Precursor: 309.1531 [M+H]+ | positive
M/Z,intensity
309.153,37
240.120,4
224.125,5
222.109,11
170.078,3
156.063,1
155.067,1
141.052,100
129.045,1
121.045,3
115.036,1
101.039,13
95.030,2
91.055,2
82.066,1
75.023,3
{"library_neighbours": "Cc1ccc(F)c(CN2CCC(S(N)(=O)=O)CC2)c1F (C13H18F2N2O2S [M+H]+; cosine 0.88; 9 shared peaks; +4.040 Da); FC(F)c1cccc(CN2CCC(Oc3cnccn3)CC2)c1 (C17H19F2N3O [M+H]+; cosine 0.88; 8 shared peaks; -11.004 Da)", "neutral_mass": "308.1449", "formula": "C15H18F2N4O", "precursor_ion": "C15H19F2N4O+", "fragments": "240.120 C13H16F2NO+, 224.125 C13H16F2N+, 222.109 C13H14F2N+, 141.052 C8H7F2+, 101.039 C8H5+", "smiles": "Cc1ccc(F)c(CN2CCC(O)(Cn3ccnn3)C2)c1F", "name": "1-[(2,6-difluoro-3-methylphenyl)methyl]-3-[(1H-1,2,3-triazol-1-yl)methyl]pyrrolidin-3-ol", "instrument": "Bruker timsTOF Pro 2", "collision_energy": "stepped 20/40/60 eV", "ccs": "165.6"}
